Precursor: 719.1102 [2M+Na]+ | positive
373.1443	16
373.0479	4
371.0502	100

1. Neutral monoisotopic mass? 348.0602
2. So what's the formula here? C16H16N2O3S2
3. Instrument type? Bruker timsTOF Pro 2
4. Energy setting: 40 eV
5. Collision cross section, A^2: 258.2
